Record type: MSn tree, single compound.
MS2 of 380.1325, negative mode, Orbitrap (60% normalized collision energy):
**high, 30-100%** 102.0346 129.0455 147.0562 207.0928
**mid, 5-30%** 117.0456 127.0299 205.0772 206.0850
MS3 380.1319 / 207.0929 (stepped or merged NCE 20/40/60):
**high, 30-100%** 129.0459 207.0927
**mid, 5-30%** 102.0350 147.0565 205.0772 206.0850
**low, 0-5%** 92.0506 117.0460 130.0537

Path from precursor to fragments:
C20H16F2N5O-, minus C6H5F2N3O gives C14H11N2-
1. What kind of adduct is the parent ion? [M-H]-
2. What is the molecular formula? C20H17F2N5O
3. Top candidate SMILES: n1cc(NC(=O)C(c2ccccc2)n2cnc3ccccc32)c(C(F)F)n1C
